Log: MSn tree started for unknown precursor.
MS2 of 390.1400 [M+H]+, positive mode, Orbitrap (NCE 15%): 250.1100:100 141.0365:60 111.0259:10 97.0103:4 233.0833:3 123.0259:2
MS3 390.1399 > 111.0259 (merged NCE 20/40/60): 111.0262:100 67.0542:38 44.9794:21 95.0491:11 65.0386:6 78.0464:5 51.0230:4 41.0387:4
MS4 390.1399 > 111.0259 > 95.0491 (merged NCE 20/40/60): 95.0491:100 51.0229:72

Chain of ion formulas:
C18H21FN5O2S+ -(C12H14FN5O2)-> C6H7S+
What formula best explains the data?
C18H20FN5O2S
Which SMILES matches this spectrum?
n1(Cc2ccccc2F)nnc(NC(=O)NC(CCO)c2cccs2)c1C
